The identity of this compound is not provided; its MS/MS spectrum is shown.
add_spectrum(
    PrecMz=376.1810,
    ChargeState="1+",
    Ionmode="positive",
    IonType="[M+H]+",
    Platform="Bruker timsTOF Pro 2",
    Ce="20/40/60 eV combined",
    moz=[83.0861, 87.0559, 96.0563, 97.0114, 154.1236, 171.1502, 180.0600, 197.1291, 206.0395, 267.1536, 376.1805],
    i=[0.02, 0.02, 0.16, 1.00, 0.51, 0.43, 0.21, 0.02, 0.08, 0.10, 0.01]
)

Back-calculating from [M+H]+, 376.1810 - 1.0073 yields a neutral mass of 375.1737 Da.
Formula: C18H25N5O2S, +2.2 ppm, RDBE 9 (one of 71 candidates at 10 ppm).
Sub-formulas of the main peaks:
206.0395 C9H8N3OS+, loss of C9H18N2O
180.0600 C8H10N3S+, loss of C10H16N2O2
171.1502 C9H19N2O+, loss of C9H7N3OS
154.1236 C9H16NO+, loss of C9H10N4OS
97.0114 C5H5S+, loss of C13H21N5O2
96.0563 C4H6N3+, loss of C14H20N2O2S
Substructures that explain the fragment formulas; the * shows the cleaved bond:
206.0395 *C(=O)Nc1ccnn1Cc1cccs1
180.0600 *Nc1ccnn1Cc1cccs1
171.1502 *NCCNC(=O)CC1CCCC1
154.1236 *CCNC(=O)CC1CCCC1
Verdict: O=C(CC1CCCC1)NCCNC(=O)Nc1ccnn1Cc1cccs1 (formula C18H25N5O2S).
